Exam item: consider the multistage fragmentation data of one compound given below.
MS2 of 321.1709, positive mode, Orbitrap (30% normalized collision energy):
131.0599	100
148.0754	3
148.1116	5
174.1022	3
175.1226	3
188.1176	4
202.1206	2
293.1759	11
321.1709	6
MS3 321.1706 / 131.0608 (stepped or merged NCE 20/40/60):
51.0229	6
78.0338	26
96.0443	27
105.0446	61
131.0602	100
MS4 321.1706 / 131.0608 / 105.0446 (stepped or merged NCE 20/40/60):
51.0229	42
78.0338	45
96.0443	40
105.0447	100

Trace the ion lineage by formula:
C19H21N4O+, minus C11H14N2O gives C8H7N2+, minus C2H2 gives C6H5N2+
Question: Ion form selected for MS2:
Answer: [M+H]+
Question: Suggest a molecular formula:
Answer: C19H20N4O
Question: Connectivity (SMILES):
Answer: O=C1CN(Cc2cn3ccccc3n2)CCN1Cc1ccccc1
